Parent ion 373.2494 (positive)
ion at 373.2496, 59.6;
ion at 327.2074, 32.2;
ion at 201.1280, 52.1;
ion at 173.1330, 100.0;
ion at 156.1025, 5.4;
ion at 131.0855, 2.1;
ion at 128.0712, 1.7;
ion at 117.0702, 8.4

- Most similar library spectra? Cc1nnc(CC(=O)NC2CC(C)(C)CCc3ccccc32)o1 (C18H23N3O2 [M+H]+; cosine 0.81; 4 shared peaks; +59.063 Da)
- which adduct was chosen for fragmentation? [M+H]+
- Formula: C22H32N2O3
- Major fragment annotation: 327.2074 C20H27N2O2+, 201.1280 C14H17O+, 173.1330 C13H17+, 156.1025 C8H14NO2+, 117.0702 C9H9+
- Write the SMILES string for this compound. CCOC(=O)N1CCC(NC(=O)C2(c3ccc(C(C)(C)C)cc3)CC2)CC1
- Any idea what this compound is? ethyl 4-[1-(4-tert-butylphenyl)cyclopropaneamido]piperidine-1-carboxylate
- MS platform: Bruker timsTOF Pro 2
- Collision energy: 20 eV
- CCS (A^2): 202.2
